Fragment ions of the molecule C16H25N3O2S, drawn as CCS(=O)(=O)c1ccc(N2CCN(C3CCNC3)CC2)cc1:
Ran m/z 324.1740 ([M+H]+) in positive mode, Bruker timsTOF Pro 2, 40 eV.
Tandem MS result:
**abundant [30-100%]** 251.085 252.092 279.117
**less abundant [5-30%]** 70.065 120.082 212.074 255.117 296.142
CCS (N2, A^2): 168.4
